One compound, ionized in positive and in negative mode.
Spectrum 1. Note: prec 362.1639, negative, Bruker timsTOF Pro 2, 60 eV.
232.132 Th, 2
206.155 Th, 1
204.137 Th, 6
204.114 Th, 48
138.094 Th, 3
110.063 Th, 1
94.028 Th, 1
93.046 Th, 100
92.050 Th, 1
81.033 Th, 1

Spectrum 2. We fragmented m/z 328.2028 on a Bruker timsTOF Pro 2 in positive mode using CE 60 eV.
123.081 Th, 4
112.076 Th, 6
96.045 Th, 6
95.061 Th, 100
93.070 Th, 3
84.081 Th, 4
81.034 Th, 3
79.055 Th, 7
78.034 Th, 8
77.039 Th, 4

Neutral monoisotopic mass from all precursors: 327.1945 from 362.1639 as [M+Cl]-, 327.1955 from 328.2028 as [M+H]+.
What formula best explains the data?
C19H25N3O2
Major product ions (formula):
from the [M+H]+ precursor, 112.076 C6H10NO+, 96.045 C5H6NO+, 95.061 C5H7N2+, 79.055 C6H7+, 78.034 C5H4N+
Structure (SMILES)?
O=C(Nc1ccncc1)C1CCN(C(=O)C2C3CCCCC32)CC1
